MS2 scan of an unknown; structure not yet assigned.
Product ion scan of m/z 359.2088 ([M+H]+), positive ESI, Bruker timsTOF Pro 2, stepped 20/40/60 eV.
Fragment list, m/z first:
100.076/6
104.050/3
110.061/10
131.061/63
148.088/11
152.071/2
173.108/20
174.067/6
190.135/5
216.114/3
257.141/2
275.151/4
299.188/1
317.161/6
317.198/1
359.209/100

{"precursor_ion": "C19H27N4O3+", "formula": "C19H26N4O3", "groups": "amide, alcohol, benzene ring, piperidine, imidazole", "smiles": "CC(=O)N1CCCC(O)(C(=O)NCc2nc3ccccc3n2C(C)C)C1"}
